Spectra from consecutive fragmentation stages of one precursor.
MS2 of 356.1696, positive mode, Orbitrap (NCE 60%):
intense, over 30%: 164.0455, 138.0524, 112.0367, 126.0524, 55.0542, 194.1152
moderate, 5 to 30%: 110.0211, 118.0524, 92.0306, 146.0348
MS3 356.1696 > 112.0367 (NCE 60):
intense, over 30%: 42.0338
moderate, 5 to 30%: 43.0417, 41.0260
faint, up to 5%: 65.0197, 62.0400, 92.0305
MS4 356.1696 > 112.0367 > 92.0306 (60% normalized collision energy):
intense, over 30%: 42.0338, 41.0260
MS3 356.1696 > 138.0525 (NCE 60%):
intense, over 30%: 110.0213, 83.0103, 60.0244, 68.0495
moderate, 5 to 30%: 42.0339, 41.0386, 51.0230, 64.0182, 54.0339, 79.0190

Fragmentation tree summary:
C16H21F3N5O+ -(C13H16N4O)-> C3H5F3N+ -(FH)-> C3H4F2N+
C16H21F3N5O+ -(C11H14N4O)-> C5H7F3N+
{"adduct": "[M+H]+", "formula": "C16H20F3N5O", "smiles": "c1(C(=O)NC(C)C2CCN(CC(F)(F)F)CC2)cc2ncccn2n1"}
